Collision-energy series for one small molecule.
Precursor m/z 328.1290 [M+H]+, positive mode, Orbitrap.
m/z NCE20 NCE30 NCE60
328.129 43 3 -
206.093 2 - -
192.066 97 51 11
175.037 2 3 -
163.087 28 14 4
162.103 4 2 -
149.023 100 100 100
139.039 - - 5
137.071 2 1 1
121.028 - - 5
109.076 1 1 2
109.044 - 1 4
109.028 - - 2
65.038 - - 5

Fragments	192.066 C10H10NO3+, 163.087 C9H11N2O+, 149.023 C8H5O3+
Formula	C17H17N3O4
Smiles	O=C(NCCn1nc(C2CC2)ccc1=O)c1ccc2c(c1)OCO2
